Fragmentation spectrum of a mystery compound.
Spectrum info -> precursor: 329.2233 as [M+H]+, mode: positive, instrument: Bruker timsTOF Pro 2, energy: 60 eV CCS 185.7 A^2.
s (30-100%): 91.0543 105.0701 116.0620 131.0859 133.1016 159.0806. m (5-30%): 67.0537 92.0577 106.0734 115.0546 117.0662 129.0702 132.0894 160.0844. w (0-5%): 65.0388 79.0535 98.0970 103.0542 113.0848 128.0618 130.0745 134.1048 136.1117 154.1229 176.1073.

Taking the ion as [M+H]+, the neutral mass is 329.2233 - 1.0073 = 328.2160 Da.
Only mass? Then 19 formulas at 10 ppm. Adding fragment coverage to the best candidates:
C20H28N2O2 +2.9 ppm, 94%
C13H25FN8O +7.6 ppm, 64%
C15H26F2N6 -8.2 ppm, 62%
C25H28 -9.4 ppm, 68%
m/z 159.0806 cannot arise from C25H28, but from C20H28N2O2 it is readily C11H11O+.
Formula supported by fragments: C20H28N2O2, +2.9 ppm, RDBE 8.
Fragment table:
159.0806 C11H11O+, loss of C9H18N2O
133.1016 C10H13+, loss of C10H16N2O2
131.0859 C10H11+, loss of C10H18N2O2
129.0702 C10H9+, loss of C10H20N2O2
116.0620 C9H8+, loss of C11H21N2O2
105.0701 C8H9+, loss of C12H20N2O2
91.0543 C7H7+, loss of C13H22N2O2; benzyl/tropylium
Matched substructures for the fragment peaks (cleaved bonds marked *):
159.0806 *C(=O)c1ccc(C)c2c1CCC2
133.1016 *c1ccc(C)c2c1CCC2
131.0859 *c1ccc(C)c2c1CCC2
129.0702 *c1ccc(C)c2c1CCC2
It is N-[(1R,2S)-2-(3-hydroxypyrrolidin-1-yl)cyclopentyl]-7-methyl-2,3-dihydro-1H-indene-4-carboxamide, C20H28N2O2; SMILES string Cc1ccc(C(=O)NC2CCCC2N2CCC(O)C2)c2c1CCC2.
